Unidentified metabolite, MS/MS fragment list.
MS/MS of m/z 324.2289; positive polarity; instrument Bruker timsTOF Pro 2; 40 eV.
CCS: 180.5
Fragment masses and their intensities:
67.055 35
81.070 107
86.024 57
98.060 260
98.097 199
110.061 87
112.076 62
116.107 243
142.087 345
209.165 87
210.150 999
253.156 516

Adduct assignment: [M+H]+
Formula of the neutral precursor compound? C17H29N3O3
Any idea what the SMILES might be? CCC1CN(C(=O)C2CCN(C(=O)N3CCCC3)CC2)CC1O
What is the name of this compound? 4-ethyl-1-[1-(pyrrolidine-1-carbonyl)piperidine-4-carbonyl]pyrrolidin-3-ol
